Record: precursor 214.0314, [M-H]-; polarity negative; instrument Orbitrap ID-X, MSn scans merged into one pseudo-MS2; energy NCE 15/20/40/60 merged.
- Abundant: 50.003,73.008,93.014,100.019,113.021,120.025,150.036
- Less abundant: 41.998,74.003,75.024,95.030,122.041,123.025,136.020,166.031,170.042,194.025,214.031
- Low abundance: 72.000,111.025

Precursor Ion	C9H6F2NO3-
Formula	C9H7F2NO3
Rdbe	6
Groups	carboxylic acid, amide, benzene ring, aryl fluoride
Smiles	O=C(O)CNC(=O)c1ccc(F)cc1F
